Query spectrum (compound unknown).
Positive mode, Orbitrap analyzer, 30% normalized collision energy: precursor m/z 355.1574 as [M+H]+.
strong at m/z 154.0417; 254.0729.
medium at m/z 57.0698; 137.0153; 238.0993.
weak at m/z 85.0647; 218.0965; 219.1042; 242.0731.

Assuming [M+H]+, subtracting the adduct gives 355.1574 - 1.0073 = 354.1501 Da for the neutral.
Accurate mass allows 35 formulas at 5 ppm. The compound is C21H23ClN2O (+0.7 ppm, 11 rings plus double bonds).
Identify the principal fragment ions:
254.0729 C16H13ClN+, loss of C5H11NO
238.0993 C13H17ClNO+, loss of C8H7N
219.1042 C16H13N+, loss of C5H11ClNO
154.0417 C8H9ClN+, loss of C13H15NO
137.0153 C8H6Cl+, loss of C13H18N2O
85.0647 C5H9O+, loss of C16H15ClN2
57.0698 C4H9+, loss of C17H15ClN2O; butyl cation
Q: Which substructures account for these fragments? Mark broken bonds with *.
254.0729 *CC(c1ccccc1Cl)c1c[nH]c2ccccc12
238.0993 *C(CNC(=O)CC(C)C)c1ccccc1Cl
219.1042 *CC(c1ccccc1*)c1c[nH]c2ccccc12
154.0417 *NCC(*)c1ccccc1Cl
Our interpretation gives N-[2-(2-chlorophenyl)-2-(1H-indol-3-yl)ethyl]-3-methylbutanamide (C21H23ClN2O): CC(C)CC(=O)NCC(c1ccccc1Cl)c1c[nH]c2ccccc12
Assign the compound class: Organoheterocyclic compounds > Indoles and derivatives > Indoles
